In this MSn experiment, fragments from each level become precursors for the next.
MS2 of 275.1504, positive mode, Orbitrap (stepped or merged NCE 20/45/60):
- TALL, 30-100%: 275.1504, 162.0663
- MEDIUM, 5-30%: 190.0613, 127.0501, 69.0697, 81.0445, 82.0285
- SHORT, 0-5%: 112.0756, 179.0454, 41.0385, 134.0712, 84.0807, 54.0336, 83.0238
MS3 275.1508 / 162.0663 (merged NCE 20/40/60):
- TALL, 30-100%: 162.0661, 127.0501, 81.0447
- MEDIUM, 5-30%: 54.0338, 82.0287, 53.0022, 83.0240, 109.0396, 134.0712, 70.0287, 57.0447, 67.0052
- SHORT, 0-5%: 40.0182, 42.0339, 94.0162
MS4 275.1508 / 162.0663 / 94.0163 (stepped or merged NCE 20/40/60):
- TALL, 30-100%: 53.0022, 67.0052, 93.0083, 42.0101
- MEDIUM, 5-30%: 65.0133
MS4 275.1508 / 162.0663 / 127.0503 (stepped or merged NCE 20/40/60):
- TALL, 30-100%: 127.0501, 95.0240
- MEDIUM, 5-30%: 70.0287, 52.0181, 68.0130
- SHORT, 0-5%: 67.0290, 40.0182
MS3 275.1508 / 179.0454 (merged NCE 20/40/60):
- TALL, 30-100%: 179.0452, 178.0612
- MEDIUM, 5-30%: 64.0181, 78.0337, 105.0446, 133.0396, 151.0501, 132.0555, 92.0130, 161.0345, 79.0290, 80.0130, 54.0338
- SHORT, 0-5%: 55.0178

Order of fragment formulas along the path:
C14H19N4O2+, minus C6H11NO gives C8H8N3O+
Which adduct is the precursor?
[M+H]+
Molecular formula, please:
C14H18N4O2
Predicted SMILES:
COc1ccc2nc(C)c(C(=O)N3CCCCC3)n2n1
